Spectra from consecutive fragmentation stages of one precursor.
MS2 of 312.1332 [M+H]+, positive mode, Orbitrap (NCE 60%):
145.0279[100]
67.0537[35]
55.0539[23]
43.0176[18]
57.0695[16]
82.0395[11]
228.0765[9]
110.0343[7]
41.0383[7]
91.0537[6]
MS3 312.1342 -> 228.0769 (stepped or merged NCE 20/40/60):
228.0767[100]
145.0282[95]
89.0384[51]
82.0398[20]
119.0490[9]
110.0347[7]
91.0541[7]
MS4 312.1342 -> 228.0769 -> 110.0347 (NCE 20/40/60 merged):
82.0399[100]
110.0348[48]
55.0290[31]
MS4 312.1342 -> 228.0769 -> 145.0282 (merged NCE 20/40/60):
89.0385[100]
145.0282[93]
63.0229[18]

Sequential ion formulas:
C17H18N3O3+ -(C5H8O)-> C12H10N3O2+ -(C8H6O)-> C4H4N3O+
C17H18N3O3+ -(C5H8O)-> C12H10N3O2+ -(C3H5N3)-> C9H5O2+
Question: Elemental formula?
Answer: C17H17N3O3
Question: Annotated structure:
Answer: O=C(Nc1cnn(C2CCOCC2)c1)c1cc2ccccc2o1
